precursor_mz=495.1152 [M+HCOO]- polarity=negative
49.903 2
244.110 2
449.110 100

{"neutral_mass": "450.1173", "candidate_formulas": "C20H20F2N4O4S (-0.7 ppm), C18H14F4N8O2 (-1.3 ppm), C13H26N2O13S (+3.2 ppm), C23H28ClO3PS (-3.4 ppm); 164 CHNOPSFCl formulas within 5 ppm", "formula": "C20H20F2N4O4S", "fragments": "449.110 C20H19F2N4O4S-", "name": "N-[(2,5-DIFLUOROPHENYL)METHYL]-2-METHYL-5-[4-(PYRROLIDINE-1-CARBONYL)-1H-PYRAZOL-5-YL]FURAN-3-SULFONAMIDE", "smiles": "Cc1oc(-c2[nH]ncc2C(=O)N2CCCC2)cc1S(=O)(=O)NCc1cc(F)ccc1F", "instrument": "Orbitrap ID-X", "collision_energy": "NCE 15%"}
